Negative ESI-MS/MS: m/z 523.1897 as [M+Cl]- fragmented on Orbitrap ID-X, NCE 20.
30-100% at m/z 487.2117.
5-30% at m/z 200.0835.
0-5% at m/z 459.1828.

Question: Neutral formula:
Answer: C23H32N6O4S
Question: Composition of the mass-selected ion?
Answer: C23H32ClN6O4S-
Question: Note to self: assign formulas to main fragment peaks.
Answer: 487.2117 C23H31N6O4S-
Question: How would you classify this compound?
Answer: Benzene and substituted derivatives / Benzenesulfonamides
Question: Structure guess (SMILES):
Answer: c1(C)nc(CCC)n2[nH]c(-c3cc(S(=O)(=O)N4CCN(CC)CC4)ccc3OCC)nc(=O)c12
